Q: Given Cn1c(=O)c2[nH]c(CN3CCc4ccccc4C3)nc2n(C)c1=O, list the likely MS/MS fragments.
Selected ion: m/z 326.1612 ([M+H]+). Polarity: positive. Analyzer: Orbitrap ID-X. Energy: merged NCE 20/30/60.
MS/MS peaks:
|mz|norm. int. (%)|
|:---|:---|
|81.0443|3.0|
|105.0695|6.4|
|108.0553|4.4|
|117.0695|7.1|
|134.0961|100.0|
|136.0503|21.7|
|146.0961|27.3|
|193.0720|45.9|
|326.1614|8.5|
